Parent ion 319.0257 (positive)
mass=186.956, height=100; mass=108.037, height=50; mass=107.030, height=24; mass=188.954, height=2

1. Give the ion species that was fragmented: [M+H]+
2. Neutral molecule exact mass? 318.0179
3. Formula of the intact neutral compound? C12H13BrF2N2O
4. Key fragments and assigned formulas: 108.037 C7H5F+
5. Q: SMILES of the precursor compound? NC(=O)C1CC(F)CN1Cc1c(F)cccc1Br
6. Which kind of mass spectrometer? Bruker timsTOF Pro 2
7. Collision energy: 60 eV
8. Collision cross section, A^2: 152.2
